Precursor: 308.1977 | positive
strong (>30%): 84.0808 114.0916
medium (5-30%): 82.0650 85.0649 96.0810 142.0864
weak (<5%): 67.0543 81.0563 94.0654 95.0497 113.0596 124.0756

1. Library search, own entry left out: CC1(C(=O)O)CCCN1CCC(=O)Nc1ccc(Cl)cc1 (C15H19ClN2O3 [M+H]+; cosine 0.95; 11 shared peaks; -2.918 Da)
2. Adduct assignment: [M+H]+
3. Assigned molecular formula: C16H25N3O3
4. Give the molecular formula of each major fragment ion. 142.0864 C7H12NO2+, 114.0916 C6H12NO+, 96.0810 C6H10N+, 94.0654 C6H8N+, 85.0649 C5H9O+, 84.0808 C5H10N+, 82.0650 C5H8N+, 81.0563 C5H7N+
5. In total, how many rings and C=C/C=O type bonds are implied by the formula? 6
6. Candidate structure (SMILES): CC(C)(C)OC(=O)C1(C)CCCN1Cc1noc(C2CC2)n1
7. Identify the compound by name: tert-butyl 1-[(5-cyclopropyl-1,2,4-oxadiazol-3-yl)methyl]-2-methylpyrrolidine-2-carboxylate
8. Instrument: Bruker timsTOF Pro 2
9. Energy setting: 60 eV
10. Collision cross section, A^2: 176.3
